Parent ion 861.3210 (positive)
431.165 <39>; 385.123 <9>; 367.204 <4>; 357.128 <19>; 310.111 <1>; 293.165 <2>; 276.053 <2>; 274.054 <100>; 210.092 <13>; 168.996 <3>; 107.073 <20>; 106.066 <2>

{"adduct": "[2M+H]+", "formula": "C22H26N2O5S", "fragments": "274.054 C14H12NO3S+; 168.996 C7H5O3S+; 107.073 C7H9N+", "rdbe": "11", "groups": "ester, amide, aniline nitrogen, sulfonamide, benzene ring, piperidine", "smiles": "CCOC(=O)C1CCN(C(=O)c2cccc(S(=O)(=O)N(C)c3ccccc3)c2)CC1", "instrument": "Bruker timsTOF Pro 2", "collision_energy": "60 eV", "ccs": "281.8"}
